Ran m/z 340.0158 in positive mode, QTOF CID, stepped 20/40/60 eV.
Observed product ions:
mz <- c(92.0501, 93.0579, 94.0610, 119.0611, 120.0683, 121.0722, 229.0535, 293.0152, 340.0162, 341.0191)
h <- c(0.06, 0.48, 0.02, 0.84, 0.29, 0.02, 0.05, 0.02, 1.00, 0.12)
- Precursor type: [M+H]+
- Formula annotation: C13H10ClN3O4S
- 2D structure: O=[N+]([O-])c1ccc(Cl)cc1S(=O)(=O)N1CCc2cnccc21
